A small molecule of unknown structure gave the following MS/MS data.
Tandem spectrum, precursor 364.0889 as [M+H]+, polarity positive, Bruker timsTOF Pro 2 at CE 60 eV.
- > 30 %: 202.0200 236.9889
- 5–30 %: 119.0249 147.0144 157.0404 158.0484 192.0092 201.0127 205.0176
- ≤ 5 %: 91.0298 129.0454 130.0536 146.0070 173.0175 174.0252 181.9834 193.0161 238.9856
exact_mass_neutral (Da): 363.0808. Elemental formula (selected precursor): C17H19ClN3O2S+. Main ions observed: 236.9889 C10H6ClN2OS+, 174.0252 C9H6N2S+, 119.0249 C6H3N2O+. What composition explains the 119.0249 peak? C6H3N2O+. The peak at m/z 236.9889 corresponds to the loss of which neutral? C7H13NO. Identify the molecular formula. C17H18ClN3O2S. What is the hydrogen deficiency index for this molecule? 10. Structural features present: alcohol; urea; pyridine; pyrrolidine; thiophene; aryl chloride. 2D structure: O=C(Nc1ccc(-c2ccc(Cl)s2)nc1)N1CCC2CCC(O)C21.
